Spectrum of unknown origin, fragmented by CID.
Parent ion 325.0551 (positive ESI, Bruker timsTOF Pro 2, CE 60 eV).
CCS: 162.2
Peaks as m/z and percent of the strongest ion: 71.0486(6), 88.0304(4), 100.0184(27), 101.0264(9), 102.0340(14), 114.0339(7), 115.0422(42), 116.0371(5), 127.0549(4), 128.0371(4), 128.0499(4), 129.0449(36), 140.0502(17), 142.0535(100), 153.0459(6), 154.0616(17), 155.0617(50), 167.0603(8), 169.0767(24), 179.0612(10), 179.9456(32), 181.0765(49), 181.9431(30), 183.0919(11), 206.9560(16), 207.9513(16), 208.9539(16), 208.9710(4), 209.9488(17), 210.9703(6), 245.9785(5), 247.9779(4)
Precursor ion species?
[M+H]+
Formula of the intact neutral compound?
C14H17BrN2O2
Proposed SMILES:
O(C)C1CC(COC)N(c2ccc(C#N)cc2Br)C1
Give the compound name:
3-bromo-4-[(2S,4S)-4-methoxy-2-(methoxymethyl)pyrrolidin-1-yl]benzonitrile
